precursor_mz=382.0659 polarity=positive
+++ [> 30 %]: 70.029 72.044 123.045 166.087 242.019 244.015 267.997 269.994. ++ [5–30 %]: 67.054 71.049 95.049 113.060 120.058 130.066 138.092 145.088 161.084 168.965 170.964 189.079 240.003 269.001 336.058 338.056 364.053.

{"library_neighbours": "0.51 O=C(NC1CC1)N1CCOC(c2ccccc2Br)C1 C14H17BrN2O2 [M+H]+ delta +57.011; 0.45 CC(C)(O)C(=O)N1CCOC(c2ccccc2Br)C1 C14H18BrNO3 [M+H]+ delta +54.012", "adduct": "[M+H]+", "formula": "C17H20BrNO4", "smiles": "O=C(O)CC1(CC(=O)N2CCOC(c3ccc(Br)cc3)C2)CC1", "instrument": "Bruker timsTOF Pro 2", "collision_energy": "40 eV", "ccs": "183.2"}
